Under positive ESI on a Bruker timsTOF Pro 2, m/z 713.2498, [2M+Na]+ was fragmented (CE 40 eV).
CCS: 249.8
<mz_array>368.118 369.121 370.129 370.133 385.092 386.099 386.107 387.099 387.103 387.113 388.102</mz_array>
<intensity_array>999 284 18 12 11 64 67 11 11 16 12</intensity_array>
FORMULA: C18H17F2N3O2
FRAGMENTS: 368.118 C18H17F2N3NaO2+
